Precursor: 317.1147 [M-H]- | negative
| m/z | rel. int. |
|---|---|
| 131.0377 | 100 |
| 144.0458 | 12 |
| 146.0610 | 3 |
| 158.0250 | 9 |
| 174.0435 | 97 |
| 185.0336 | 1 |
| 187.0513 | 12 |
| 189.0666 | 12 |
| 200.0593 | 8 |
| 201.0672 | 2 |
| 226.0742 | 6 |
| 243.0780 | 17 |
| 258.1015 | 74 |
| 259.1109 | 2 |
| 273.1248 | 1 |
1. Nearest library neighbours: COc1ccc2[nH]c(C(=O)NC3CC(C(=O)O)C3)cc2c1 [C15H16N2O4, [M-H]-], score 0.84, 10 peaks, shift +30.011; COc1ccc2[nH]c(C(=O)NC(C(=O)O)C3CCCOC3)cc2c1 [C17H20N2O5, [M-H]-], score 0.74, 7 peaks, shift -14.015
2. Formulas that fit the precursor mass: C16H18N2O5 (+1.3 ppm), C20H18N2S (+9.1 ppm), C12H19F5N2S (+9.6 ppm); 57 CHNOPSFCl formulas within 10 ppm
3. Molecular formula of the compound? C16H18N2O5
4. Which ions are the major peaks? 258.1015 C14H14N2O3-; 243.0780 C13H11N2O3-; 189.0666 C10H9N2O2-; 187.0513 C10H7N2O2-; 174.0435 C9H6N2O2-; 158.0250 C9H4NO2-; 144.0458 C9H6NO-; 131.0377 C8H5NO-
5. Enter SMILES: COc1ccc2[nH]c(C(=O)N3CCC(OC)(C(=O)O)C3)cc2c1
6. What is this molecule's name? 3-methoxy-1-(5-methoxy-1H-indole-2-carbonyl)pyrrolidine-3-carboxylic acid
7. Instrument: Bruker timsTOF Pro 2
8. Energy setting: 40 eV
9. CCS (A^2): 175.9
